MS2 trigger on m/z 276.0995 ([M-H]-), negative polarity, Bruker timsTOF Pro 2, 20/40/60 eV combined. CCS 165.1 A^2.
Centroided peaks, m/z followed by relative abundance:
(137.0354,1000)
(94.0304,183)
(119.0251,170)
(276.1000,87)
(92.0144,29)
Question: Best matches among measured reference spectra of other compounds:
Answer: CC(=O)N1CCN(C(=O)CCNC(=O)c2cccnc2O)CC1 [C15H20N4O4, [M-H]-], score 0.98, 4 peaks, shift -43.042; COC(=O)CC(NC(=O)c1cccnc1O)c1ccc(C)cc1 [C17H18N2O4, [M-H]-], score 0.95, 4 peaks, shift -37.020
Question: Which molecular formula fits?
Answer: C13H15N3O4
Question: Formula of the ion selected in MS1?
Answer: C13H14N3O4-
Question: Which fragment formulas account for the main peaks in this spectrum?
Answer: 137.0354 C6H5N2O2-; 119.0251 C6H3N2O-; 94.0304 C5H4NO-
Question: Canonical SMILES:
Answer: c1ccnc(O)c1C(=O)NC1CC(=O)N(C(C)C)C1=O
